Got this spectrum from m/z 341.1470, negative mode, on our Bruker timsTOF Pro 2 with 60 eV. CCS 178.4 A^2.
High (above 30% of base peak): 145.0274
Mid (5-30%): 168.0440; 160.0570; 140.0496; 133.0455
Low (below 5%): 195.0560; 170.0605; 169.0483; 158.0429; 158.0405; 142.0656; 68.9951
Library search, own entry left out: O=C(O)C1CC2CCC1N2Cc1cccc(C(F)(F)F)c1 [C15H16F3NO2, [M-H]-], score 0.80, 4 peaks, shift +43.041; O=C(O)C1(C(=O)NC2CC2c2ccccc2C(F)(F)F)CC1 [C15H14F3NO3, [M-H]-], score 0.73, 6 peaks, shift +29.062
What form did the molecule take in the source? [M-H]-
Which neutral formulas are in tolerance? C7H19F5N8O2 (-2.4 ppm), C9H23ClN8O4 (+3.5 ppm), C17H21F3N2O2 (-3.6 ppm), C15H29ClFO3P (+4.6 ppm), C18H25F2O2P (-5.1 ppm); 55 CHNOPSFCl formulas within 10 ppm
What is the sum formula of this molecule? C17H21F3N2O2
Identify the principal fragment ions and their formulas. 160.0570 C10H7FN-, 145.0274 C7H4F3-, 140.0496 C10H6N-, 133.0455 C9H6F-
Q: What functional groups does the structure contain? amide; benzene ring; trifluoromethyl
Proposed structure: CC(=O)NC(C(=O)NC1CC1c1ccccc1C(F)(F)F)C(C)C
Common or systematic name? 2-acetamido-3-methyl-N-{2-[2-(trifluoromethyl)phenyl]cyclopropyl}butanamide
